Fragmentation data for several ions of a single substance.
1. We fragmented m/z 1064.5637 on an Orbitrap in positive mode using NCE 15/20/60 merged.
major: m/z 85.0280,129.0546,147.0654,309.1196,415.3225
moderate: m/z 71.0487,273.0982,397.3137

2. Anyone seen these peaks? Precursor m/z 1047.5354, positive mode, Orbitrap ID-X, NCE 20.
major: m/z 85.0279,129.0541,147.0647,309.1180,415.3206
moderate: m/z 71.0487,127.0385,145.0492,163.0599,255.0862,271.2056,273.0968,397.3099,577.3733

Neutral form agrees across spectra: 1046.5299 from 1064.5637 as [M+NH4]+; 1046.5281 from 1047.5354 as [M+H]+.
- Top-ranked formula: C51H82O22
- Formula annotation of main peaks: from the [M+H]+ precursor, 415.3206 C27H43O3+; 309.1180 C12H21O9+; 147.0647 C6H11O4+; 129.0541 C6H9O3+; 85.0279 C4H5O2+
- Origin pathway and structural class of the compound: Terpenoids / Steroids / Spirostane steroids
- Give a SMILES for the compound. CC1CCC2(OC1)OC1CC3C4CC=C5CC(OC6OC(CO)C(OC7OC(CO)C(O)C(OC8OC(CO)C(O)C(O)C8O)C7O)C(O)C6OC6OC(C)C(O)C(O)C6O)CCC5(C)C4CCC3(C)C1C2C
- Taxonomic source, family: Zygophyllaceae
